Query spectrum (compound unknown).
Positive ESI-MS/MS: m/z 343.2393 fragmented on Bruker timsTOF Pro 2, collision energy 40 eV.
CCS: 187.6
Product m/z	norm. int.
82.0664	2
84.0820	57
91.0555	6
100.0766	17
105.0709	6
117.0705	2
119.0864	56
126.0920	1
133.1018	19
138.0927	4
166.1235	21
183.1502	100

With [M+H]+ as the ion type, we get M = 343.2393 - 1.0073 = 342.2320.
Of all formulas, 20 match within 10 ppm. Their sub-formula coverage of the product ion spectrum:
C18H31FN2O3 +0.4 ppm, 99%
C21H30N2O2 +3.8 ppm, 100%
C14H27FN8O +8.3 ppm, 100%
Result: C21H30N2O2 (+3.8 ppm, RDBE 8). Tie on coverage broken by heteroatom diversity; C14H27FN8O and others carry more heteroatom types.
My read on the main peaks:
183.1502 C10H19N2O+, loss of C11H12O
166.1235 C10H16NO+, loss of C11H15NO
133.1018 C10H13+, loss of C11H18N2O2
119.0864 C9H11+, loss of C12H20N2O2
84.0820 C5H10N+, loss of C16H21NO2; tetrahydropyridinium (piperidine type)
Confirmed: CCc1ccc(CCC(=O)N2CCC(N3CCCCC3=O)CC2)cc1 (C21H30N2O2).
